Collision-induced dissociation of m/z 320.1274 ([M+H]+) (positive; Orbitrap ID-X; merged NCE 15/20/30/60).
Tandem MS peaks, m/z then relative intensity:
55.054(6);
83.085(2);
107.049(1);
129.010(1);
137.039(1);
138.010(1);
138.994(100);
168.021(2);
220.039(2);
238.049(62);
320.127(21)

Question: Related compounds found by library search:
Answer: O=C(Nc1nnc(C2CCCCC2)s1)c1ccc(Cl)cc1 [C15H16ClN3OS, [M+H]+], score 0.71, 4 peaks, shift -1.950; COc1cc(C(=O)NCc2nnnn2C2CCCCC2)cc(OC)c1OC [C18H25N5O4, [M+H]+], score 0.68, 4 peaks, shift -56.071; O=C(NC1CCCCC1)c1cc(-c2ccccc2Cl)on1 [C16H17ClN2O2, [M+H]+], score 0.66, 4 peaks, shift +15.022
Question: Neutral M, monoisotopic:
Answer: 319.1200
Question: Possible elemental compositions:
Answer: C15H18ClN5O (+0.4 ppm), C11H23ClFNO6 (+1.0 ppm), C10H23FNO7P (+1.6 ppm); 24 CHNOPSFCl formulas within 5 ppm
Question: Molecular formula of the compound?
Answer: C15H18ClN5O
Question: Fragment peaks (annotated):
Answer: 238.049 C9H9ClN5O+; 138.994 C7H4ClO+; 55.054 C4H7+
Question: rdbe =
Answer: 9
Question: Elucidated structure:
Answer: O=C(NCc1nnnn1C1CCCCC1)c1ccccc1Cl
